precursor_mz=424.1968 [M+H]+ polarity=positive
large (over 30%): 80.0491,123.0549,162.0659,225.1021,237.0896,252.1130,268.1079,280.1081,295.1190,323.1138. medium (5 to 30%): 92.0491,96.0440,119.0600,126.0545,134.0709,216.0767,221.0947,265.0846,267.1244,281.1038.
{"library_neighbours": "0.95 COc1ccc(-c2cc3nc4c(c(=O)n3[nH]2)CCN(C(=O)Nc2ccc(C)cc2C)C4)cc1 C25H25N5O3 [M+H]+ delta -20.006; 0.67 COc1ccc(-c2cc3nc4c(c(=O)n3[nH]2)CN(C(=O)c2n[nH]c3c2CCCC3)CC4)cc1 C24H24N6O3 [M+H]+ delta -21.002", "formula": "C22H25N5O4", "groups": "methoxy, urea, benzene ring, pyrazole, pyrimidine", "smiles": "COc1ccc(-c2cc3nc4c(c(=O)n3[nH]2)CCN(C(=O)NCC2CCCO2)C4)cc1", "instrument": "Orbitrap ID-X", "collision_energy": "NCE 60%"}
